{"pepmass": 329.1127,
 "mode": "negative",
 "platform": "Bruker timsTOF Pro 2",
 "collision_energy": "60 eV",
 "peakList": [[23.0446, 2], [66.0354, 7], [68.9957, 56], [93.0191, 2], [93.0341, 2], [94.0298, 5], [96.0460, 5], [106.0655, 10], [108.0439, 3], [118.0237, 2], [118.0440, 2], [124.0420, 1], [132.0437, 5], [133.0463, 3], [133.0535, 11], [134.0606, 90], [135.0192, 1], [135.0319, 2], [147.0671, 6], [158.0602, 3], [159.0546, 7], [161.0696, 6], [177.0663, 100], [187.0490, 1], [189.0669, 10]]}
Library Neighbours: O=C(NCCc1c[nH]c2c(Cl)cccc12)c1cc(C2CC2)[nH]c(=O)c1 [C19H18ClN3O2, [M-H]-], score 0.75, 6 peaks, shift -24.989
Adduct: [M-H]-
Neutral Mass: 330.1191
Formula: C15H17F3N2O3
Smiles: O=C(c1cc(C2CC2)[nH]c(=O)c1)N1CCC(O)(C(F)(F)F)CC1
